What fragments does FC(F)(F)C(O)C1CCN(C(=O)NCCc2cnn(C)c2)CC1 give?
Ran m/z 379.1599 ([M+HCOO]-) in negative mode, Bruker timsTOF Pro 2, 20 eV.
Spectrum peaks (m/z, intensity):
68.995 0.03 "CF3-", 112.076 0.17 "C6H10NO-", 150.069 0.03, 182.079 0.27 "C7H11F3NO-", 228.086 0.07, 228.095 0.04, 263.151 1.00 "C13H19N4O2-", 312.042 0.03, 333.153 0.05 "C14H20F3N4O2-", 379.160 0.27
CCS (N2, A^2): 178.1
